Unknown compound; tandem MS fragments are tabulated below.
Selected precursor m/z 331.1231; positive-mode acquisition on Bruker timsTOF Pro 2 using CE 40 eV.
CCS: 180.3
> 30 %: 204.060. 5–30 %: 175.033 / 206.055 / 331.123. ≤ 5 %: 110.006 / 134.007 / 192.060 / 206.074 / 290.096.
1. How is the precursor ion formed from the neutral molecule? [M+H]+
2. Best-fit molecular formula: C16H18N4O2S
3. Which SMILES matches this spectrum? Cc1cc(N2CC3(CC(O)CNC3=O)C2)nc(-c2cccs2)n1
